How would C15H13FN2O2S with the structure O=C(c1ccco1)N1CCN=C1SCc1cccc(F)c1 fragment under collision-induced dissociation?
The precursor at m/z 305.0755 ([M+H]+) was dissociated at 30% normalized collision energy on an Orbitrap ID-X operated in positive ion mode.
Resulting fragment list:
m/z 109.045 / 100, 95.013 / 36, 203.050 / 33, 138.055 / 12, 305.076 / 11, 168.035 / 4, 129.012 / 4, 175.056 / 3, 169.043 / 2
